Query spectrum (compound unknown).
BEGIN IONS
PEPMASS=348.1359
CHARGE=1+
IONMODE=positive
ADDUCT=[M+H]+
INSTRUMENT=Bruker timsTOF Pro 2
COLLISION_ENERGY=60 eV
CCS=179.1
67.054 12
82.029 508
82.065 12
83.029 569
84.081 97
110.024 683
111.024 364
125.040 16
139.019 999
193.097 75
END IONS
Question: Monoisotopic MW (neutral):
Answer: 347.1281
Question: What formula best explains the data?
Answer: C17H18FN3O4
Question: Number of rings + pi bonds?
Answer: 10
Question: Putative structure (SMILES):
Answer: Cc1cc(C(=O)N2CCCC(NC(=O)c3cccc(F)c3O)C2)on1
